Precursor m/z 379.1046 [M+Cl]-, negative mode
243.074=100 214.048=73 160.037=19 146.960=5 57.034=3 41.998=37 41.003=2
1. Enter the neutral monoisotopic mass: 344.1348
2. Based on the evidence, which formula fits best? C16H19F3N2O3
3. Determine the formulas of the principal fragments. 57.034 C3H5O-, 41.998 CNO-
4. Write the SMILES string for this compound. CC(C)(C)OC(=O)N1CC(C(=O)Nc2cccc(C(F)(F)F)c2)C1
5. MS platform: Orbitrap ID-X
6. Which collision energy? NCE 60%
